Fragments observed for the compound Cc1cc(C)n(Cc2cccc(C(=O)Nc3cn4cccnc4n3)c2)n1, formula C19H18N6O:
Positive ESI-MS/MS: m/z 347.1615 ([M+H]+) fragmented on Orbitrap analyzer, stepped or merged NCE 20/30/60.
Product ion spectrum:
97.076 | 4; 128.049 | 4; 147.066 | 13; 154.065 | 11; 155.060 | 22; 156.068 | 5;
169.076 | 19; 206.071 | 6; 208.074 | 13; 213.102 | 18; 223.098 | 5; 231.113 | 11;
236.069 | 16; 250.085 | 8; 251.093 | 100; 347.161 | 44
